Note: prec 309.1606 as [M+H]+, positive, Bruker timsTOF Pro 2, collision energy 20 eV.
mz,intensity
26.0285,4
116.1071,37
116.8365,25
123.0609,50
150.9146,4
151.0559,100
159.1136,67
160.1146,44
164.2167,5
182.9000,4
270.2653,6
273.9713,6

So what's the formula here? C16H21FN2O3. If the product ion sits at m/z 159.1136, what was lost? C9H7FO. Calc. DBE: 7. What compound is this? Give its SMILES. CC1CN(C(=O)NC2CCOc3ccc(F)cc32)C(C)CO1.
